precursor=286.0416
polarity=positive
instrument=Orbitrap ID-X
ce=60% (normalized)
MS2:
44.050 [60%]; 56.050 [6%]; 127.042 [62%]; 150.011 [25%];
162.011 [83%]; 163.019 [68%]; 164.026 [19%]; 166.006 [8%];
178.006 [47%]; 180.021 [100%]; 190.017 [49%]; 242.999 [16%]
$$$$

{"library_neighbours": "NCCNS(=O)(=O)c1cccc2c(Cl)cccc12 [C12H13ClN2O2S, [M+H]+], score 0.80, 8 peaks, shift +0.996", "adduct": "[M+H]+", "candidate_formulas": "C11H9ClF5N (-0.2 ppm), C11H12ClN3O2S (+1.6 ppm), C9H5F6N3O (+2.3 ppm), C10H14Cl2FNO3 (+3.0 ppm), C7H2F3N9O (+3.1 ppm); 24 CHNOPSFCl formulas within 5 ppm", "formula": "C11H12ClN3O2S", "smiles": "NCCNS(=O)(=O)c1ccc(Cl)c2ccncc12"}
